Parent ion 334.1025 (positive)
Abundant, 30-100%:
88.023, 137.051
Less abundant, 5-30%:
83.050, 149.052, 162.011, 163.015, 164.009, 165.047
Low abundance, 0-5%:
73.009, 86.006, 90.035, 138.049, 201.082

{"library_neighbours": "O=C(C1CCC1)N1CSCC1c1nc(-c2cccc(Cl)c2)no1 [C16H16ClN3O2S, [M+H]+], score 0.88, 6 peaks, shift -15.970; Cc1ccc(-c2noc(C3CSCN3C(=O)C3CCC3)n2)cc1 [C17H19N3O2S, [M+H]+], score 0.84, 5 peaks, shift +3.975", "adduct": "[M+H]+", "neutral_mass": "333.0947", "formula": "C16H16FN3O2S", "fragments": "149.052 C8H6FN2+; 137.051 C7H6FN2+; 88.023 C3H6NS+; 83.050 C5H7O+", "smiles": "S1CC(c2nc(-c3ccccc3F)no2)N(C(=O)C2CCC2)C1", "instrument": "Bruker timsTOF Pro 2", "collision_energy": "40 eV", "ccs": "172.8"}
